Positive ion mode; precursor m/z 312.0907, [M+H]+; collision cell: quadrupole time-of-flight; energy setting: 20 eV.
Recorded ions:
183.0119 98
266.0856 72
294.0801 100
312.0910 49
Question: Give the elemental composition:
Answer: C14H17NO5S
Question: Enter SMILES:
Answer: C(=O)(O)C1CCCN(C(=O)c2cccc(S(C)(=O)=O)c2)C1
